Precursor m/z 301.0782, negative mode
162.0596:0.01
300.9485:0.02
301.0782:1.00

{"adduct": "[M-H]-", "candidate_formulas": "C13H19ClN2O2S (-0.3 ppm), C21H15Cl (-2.5 ppm), C8H20Cl2N6S (+2.5 ppm), C10H14N4O7 (-2.6 ppm), C10H17ClF2N2O4 (+3.3 ppm); 28 CHNOPSFCl formulas within 5 ppm", "formula": "C13H19ClN2O2S", "name": "N-(5-chloro-2-methylphenyl)-1-azepanesulfonamide", "smiles": "Cc1ccc(Cl)cc1NS(=O)(=O)N1CCCCCC1", "instrument": "Orbitrap ID-X", "collision_energy": "20% (normalized)"}
